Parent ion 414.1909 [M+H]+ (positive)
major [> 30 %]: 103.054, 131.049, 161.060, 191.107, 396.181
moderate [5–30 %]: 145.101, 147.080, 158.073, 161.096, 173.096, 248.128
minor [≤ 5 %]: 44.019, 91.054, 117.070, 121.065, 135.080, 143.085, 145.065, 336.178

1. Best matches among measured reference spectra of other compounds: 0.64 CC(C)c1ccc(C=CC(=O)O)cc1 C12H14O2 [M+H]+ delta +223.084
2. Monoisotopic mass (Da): 413.1838
3. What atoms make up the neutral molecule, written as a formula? C23H27NO6
4. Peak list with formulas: 396.181 C23H26NO5+; 191.107 C12H15O2+; 161.060 C10H9O2+; 131.049 C9H7O+; 103.054 C8H7+
5. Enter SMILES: COc1ccccc1C1(C(=O)NCCC(O)c2ccc3c(c2)OCO3)CCOCC1
6. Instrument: Orbitrap ID-X
7. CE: stepped or merged NCE 15/20/60
